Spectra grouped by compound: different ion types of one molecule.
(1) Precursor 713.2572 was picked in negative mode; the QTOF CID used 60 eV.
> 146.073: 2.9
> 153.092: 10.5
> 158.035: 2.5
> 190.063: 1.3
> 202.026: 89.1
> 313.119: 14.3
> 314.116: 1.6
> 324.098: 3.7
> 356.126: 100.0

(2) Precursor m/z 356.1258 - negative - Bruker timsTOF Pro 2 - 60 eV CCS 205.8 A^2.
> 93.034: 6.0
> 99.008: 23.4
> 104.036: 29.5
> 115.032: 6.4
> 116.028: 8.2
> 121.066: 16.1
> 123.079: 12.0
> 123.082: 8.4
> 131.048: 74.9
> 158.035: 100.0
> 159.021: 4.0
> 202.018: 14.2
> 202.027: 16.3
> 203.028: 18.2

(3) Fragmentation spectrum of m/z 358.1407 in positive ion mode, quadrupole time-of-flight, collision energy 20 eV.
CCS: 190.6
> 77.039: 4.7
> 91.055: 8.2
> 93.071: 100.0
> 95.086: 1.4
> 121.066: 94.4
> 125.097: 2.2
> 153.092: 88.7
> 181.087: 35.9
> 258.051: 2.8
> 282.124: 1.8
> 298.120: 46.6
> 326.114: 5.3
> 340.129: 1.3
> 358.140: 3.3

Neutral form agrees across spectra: 357.1322 from 713.2572 as [2M-H]-, 357.1331 from 356.1258 as [M-H]-, 357.1334 from 358.1407 as [M+H]+.
FORMULA	C18H19N3O5
FRAGMENTS	from the [2M-H]- precursor, 356.126 C18H18N3O5-; 324.098 C17H14N3O4-; 202.026 C9H4N3O3-; 153.092 C9H13O2-
SMILES	COC(=O)C1(C(=O)Nc2cccc(-c3noc(=O)[nH]3)c2)CC2(CCC2)C1
NAME	methyl 2-{[3-(5-oxo-4,5-dihydro-1,2,4-oxadiazol-3-yl)phenyl]carbamoyl}spiro[3.3]heptane-2-carboxylate
